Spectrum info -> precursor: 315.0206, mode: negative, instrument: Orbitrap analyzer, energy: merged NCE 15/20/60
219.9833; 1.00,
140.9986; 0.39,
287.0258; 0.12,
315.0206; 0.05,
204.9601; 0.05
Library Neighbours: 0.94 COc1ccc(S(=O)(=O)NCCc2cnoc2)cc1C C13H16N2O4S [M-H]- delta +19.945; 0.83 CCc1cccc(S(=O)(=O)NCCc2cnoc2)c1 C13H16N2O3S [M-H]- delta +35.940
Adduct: [M-H]-
Neutral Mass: 316.0285
Candidate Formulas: C14H9F4O2P (+0.8 ppm), C12H13ClN2O4S (-1.8 ppm), C9H13FO9S (+4.6 ppm), C16H5ClN6 (+4.6 ppm), C11H10F2N4OS2 (+4.6 ppm); 48 CHNOPSFCl formulas within 5 ppm
Formula: C12H13ClN2O4S
Precursor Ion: C12H12ClN2O4S-
Fragments: 287.0258 C11H12ClN2O3S-, 219.9833 C7H7ClNO3S-
Smiles: COc1ccc(S(=O)(=O)NCCc2cnoc2)cc1Cl
